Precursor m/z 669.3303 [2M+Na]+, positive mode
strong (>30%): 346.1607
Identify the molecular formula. C15H24F3NO3. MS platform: Bruker timsTOF Pro 2. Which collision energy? 40 eV. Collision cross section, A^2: 235.3.
